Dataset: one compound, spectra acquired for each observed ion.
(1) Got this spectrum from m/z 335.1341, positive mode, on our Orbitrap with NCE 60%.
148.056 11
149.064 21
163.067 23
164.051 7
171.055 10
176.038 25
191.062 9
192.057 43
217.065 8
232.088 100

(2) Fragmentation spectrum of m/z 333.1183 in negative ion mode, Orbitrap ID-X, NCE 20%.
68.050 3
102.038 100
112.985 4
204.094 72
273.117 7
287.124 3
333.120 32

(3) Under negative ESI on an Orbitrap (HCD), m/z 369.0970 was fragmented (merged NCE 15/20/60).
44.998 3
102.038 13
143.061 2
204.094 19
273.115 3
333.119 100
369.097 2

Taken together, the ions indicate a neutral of 334.1268 from 335.1341 as [M+H]+, 334.1256 from 333.1183 as [M-H]-, 334.1276 from 369.0970 as [M+Cl]-.
formula: C16H19FN4OS
fragments: from the [M+H]+ precursor, 232.088 C12H11FN3O+, 191.062 C10H8FN2O+, 176.038 C9H5FN2O+, 171.055 C10H7N2O+, 163.067 C9H8FN2+
smiles: Cc1cc(C)nn1-c1ccc(NC(=O)N2CCSCC2)cc1F
